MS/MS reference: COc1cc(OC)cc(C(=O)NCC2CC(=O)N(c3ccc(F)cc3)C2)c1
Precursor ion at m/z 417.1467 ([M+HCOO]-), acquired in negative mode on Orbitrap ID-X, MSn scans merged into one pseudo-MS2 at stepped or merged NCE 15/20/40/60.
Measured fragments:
41.9983:31[CNO-] 44.9976:40 82.0296:9[C4H4NO-] 122.0373:11[C7H6O2-] 137.0607:7[C8H9O2-] 164.0351:7[C8H6NO3-] 180.0665:20[C9H10NO3-] 371.1409:100[C20H20FN2O4-]
